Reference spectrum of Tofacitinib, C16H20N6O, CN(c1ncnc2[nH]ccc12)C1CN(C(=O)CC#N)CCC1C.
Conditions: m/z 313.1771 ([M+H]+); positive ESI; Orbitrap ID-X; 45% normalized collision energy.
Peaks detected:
81.0696,11.2 C6H9+
82.0649,3.0 C5H8N+
84.0804,2.4 C5H10N+
98.0962,29.0 C6H12N+
124.0755,6.5 C7H10NO+
149.0820,100.0 C7H9N4+
165.1021,5.9 C9H13N2O+
173.0821,15.2 C9H9N4+
174.0899,2.5 C9H10N4+
272.1507,2.2 C14H18N5O+
313.1770,15.4 C16H21N6O+
